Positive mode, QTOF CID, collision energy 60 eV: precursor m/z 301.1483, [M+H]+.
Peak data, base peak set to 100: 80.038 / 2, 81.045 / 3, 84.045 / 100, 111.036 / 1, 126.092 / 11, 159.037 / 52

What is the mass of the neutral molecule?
300.1398
What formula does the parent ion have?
C13H19F2N4O2+
Peak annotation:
159.037 C6H5F2N2O+, 126.092 C7H12NO+, 84.045 C4H6NO+
Based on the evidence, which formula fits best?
C13H18F2N4O2
Functional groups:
amide, lactam, pyrazole
What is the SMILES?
CC(C)N1CC(NC(=O)c2cc(C(F)F)n(C)n2)CC1=O
